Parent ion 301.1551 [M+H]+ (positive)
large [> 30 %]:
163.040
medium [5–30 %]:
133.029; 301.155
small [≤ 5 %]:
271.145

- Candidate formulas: C17H20N2O3 (+1.4 ppm), C14H24ClF3O (+3.5 ppm), C9H24N4O5S (+3.6 ppm), C12H21ClN6O (+4.3 ppm), C10H25N2O6P (+9.3 ppm); 33 CHNOPSFCl formulas within 10 ppm
- Which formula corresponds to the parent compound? C17H20N2O3
- Assigned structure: C#CCCN1CCN(C(=O)c2ccc3c(c2)COCO3)CC1
- MS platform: Bruker timsTOF Pro 2
- Which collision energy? 20 eV
- CCS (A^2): 176.3
